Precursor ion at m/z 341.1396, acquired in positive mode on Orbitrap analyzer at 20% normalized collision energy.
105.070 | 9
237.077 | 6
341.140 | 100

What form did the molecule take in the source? [M+H]+
Elemental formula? C21H16N4O
Which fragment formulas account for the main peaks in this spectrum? 237.077 C13H9N4O+, 105.070 C8H9+
double_bond_equivalents: 16
Which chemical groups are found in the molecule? benzene ring, furan, imidazole
Structure, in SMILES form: c1ccc(CCn2c(-c3ccco3)nc3nc4ccccc4nc32)cc1
